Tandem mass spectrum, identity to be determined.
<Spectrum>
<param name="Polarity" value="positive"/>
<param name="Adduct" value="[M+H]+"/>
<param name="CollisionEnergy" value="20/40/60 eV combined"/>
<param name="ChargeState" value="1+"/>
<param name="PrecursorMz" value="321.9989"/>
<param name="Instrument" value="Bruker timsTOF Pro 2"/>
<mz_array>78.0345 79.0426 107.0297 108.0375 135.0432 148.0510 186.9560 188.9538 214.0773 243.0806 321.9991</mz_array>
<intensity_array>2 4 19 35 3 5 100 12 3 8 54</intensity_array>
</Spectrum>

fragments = 243.0806 C13H10FN3O+; 186.9560 C7H5BrF+; 148.0510 C7H6N3O+; 108.0375 C7H5F+; 107.0297 C7H4F+
formula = C13H9BrFN3O
groups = benzene ring, pyridine, aryl fluoride, aryl bromide
smiles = O=c1n(Cc2cc(F)ccc2Br)nc2ccccn12
name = 2-[(2-bromo-5-fluorophenyl)methyl]-2H,3H-[1,2,4]triazolo[4,3-a]pyridin-3-one
